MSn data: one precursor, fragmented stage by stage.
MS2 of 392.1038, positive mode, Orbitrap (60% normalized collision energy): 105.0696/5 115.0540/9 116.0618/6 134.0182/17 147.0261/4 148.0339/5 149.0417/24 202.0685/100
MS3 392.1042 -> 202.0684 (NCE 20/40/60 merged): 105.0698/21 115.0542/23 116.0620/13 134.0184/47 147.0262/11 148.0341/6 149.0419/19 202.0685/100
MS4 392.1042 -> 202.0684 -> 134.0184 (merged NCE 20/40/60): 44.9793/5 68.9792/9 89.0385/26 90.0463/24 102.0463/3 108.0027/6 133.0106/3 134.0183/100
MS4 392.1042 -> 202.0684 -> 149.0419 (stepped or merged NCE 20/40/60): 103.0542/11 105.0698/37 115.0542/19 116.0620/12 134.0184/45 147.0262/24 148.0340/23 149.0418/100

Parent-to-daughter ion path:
C19H17F3N3OS+ -(C7H5F3N2O)-> C12H12NS+ -(C3H3N)-> C9H9S+
{"adduct": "[M+H]+", "formula": "C19H16F3N3OS", "smiles": "Cc1sc(CCNC(=O)c2ccc(C(F)(F)F)nc2)nc1-c1ccccc1"}
